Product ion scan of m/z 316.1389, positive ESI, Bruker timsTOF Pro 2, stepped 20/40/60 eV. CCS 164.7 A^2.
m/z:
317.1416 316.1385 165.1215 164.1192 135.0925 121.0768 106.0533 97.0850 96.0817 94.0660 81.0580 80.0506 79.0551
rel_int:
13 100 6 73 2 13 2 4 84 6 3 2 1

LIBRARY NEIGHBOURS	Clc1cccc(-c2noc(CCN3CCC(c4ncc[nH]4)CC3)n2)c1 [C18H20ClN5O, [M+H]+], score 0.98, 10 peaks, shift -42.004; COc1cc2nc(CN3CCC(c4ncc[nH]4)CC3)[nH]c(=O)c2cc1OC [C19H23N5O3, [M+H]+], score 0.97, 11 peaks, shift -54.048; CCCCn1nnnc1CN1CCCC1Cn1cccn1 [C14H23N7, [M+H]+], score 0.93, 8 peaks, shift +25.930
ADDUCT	[M+H]+
FORMULA	C13H16F3N5O
FRAGMENTS	96.0817 C6H10N+
GROUPS	tertiary amine; piperidine; imidazole; trifluoromethyl
SMILES	FC(F)(F)Cc1noc(CN2CCC(c3ncc[nH]3)CC2)n1
